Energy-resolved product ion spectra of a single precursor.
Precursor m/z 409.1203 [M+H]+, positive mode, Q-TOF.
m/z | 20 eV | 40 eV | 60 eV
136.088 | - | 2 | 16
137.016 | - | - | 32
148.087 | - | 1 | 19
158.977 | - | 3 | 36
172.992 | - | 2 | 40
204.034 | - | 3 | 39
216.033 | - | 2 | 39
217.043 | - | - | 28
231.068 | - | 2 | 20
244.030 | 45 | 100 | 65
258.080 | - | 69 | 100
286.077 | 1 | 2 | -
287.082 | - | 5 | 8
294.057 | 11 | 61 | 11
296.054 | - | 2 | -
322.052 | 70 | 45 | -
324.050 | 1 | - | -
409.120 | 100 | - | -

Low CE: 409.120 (C19H23Cl2N4O2+) most intense. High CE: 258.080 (C14H13ClN3+) most intense.
{"fragments": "322.052 C15H14Cl2N3O+; 294.057 C14H14Cl2N3+; 258.080 C14H13ClN3+; 244.030 C11H12Cl2NO+; 204.034 C9H12Cl2N+; 158.977 C7H5Cl2+; 148.087 C8H10N3+", "formula": "C19H22Cl2N4O2", "smiles": "O=C(Nc1cc2n(n1)CCCC2)C(c1ccc(Cl)cc1Cl)N1CCOCC1", "name": "2-(2,4-dichlorophenyl)-2-(morpholin-4-yl)-N-{4H,5H,6H,7H-pyrazolo[1,5-a]pyridin-2-yl}acetamide"}
